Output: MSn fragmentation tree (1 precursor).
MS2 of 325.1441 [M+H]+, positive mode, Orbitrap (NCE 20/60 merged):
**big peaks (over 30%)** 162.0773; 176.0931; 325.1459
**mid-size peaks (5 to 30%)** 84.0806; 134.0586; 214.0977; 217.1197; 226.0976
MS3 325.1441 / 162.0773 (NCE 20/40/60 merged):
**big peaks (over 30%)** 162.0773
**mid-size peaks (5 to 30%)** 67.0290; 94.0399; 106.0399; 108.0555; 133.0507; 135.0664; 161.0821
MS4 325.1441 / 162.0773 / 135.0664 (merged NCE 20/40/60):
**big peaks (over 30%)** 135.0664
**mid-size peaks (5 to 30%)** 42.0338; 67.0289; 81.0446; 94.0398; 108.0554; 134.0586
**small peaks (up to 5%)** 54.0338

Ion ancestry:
C13H21N6O2S+, minus C6H13NO2S gives C7H8N5+, minus CHN gives C6H7N4+
formula	C13H20N6O2S
smiles	CN(C1CCN(c2ncnc3ncn(C)c23)CC1)S(C)(=O)=O
name	N-methyl-N-[1-(7-methyl-7H-purin-6-yl)piperidin-4-yl]methanesulfonamide
